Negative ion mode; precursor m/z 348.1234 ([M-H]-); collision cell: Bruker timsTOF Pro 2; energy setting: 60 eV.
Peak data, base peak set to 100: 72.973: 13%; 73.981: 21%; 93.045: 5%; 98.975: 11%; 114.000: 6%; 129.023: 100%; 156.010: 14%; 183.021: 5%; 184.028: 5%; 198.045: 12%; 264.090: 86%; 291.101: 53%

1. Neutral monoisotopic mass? 349.1306
2. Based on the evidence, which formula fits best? C16H20ClN5O2
3. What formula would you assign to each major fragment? 264.090 C13H15ClN3O-, 198.045 C8H9ClN3O-, 184.028 C7H7ClN3O-, 129.023 C5H6ClN2-, 114.000 C4H3ClN2-, 98.975 C3ClN2-, 93.045 C5H5N2-
4. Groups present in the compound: amide; pyrrolidine; pyrazole; aryl chloride
5. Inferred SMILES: CCc1n[nH]c(C(=O)N2CC3CCCC3(c3nnc(C)o3)C2)c1Cl
